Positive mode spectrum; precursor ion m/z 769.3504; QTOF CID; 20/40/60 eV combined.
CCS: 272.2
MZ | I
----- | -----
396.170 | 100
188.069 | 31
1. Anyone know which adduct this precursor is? [2M+Na]+
2. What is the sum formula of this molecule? C20H24FN3O3
3. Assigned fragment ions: 188.069 C9H11NNaO2+
4. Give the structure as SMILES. Cc1ccn(CC(C)(O)C(=O)N2CCN(c3ccccc3F)CC2)c(=O)c1
